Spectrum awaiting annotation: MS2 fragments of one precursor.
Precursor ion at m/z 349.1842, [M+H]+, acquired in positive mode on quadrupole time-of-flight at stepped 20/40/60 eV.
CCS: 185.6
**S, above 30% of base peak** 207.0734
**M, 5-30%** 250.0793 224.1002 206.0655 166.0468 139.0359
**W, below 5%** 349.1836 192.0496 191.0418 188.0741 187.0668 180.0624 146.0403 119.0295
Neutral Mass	348.1762
Formula	C18H22F2N4O
Groups	urea; benzene ring; imidazole; aryl fluoride
Smiles	Cn1ccnc1C(NC(=O)NCC1CCCC1)c1ccc(F)c(F)c1
